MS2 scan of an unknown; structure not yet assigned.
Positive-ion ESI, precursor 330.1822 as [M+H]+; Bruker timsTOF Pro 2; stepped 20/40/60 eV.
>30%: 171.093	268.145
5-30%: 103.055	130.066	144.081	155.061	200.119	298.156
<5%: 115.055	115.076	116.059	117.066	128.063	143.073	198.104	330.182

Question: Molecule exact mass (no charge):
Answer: 329.1739
Question: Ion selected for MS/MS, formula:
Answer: C18H24N3O3+
Question: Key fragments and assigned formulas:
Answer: 298.156 C17H20N3O2+; 268.145 C16H18N3O+; 171.093 C11H11N2+; 155.061 C10H7N2+; 130.066 C9H8N+
Question: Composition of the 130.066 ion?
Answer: C9H8N+
Question: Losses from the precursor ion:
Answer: CH4O (methanol) to 298.156
Question: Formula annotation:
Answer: C18H23N3O3
Question: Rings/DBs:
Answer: 9
Question: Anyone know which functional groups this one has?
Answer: amide; methoxy; benzene ring; pyrazole
Question: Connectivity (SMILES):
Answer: COC1(C(=O)NCc2cccc(-c3cnn(C)c3)c2)CCOCC1
